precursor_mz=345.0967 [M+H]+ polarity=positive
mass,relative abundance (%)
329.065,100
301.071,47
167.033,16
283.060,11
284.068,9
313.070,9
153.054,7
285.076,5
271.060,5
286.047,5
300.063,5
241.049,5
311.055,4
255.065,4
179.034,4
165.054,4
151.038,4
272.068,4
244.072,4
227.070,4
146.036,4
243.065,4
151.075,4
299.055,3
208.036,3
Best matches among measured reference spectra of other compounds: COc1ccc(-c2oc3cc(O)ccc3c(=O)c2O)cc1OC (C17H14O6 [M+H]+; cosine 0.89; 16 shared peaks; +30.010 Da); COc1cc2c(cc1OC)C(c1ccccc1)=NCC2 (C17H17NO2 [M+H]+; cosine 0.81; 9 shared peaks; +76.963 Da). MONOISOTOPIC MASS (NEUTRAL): 344.0896. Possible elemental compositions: C18H16O7 (-0.5 ppm), C11H19ClF2N4O2S (+2.6 ppm), C10H19F2N4O3PS (+3.1 ppm); 50 CHNOPSFCl formulas within 5 ppm. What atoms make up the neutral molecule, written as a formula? C18H16O7. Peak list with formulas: 329.065 C17H13O7+; 301.071 C16H13O6+; 284.068 C16H12O5+; 283.060 C16H11O5+; 167.033 C8H7O4+. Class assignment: Phenylpropanoids and polyketides / Flavonoids. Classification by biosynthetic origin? Shikimates and Phenylpropanoids; Flavonoids. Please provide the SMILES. COc1cc(O)c2c(=O)c(O)c(-c3ccc(OC)c(OC)c3)oc2c1. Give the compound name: Quercetin 3',4',7-trimethyl ether. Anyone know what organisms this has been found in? Dasiphora fruticosa. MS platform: Orbitrap ID-X. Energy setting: NCE 60.
